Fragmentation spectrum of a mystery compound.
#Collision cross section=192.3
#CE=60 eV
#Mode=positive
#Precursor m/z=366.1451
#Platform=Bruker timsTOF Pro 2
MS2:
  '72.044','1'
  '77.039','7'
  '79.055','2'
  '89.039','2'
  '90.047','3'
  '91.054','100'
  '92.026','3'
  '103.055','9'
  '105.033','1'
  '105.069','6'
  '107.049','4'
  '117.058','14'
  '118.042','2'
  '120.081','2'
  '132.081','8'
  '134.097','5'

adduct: [M+H]+
formula: C20H19N3O4
groups: lactam; methoxy; benzene ring; morpholine
smiles: COc1cccc(-c2noc(C3OCC(=O)N(C)C3c3ccccc3)n2)c1
name: 6-[3-(3-methoxyphenyl)-1,2,4-oxadiazol-5-yl]-4-methyl-5-phenylmorpholin-3-one
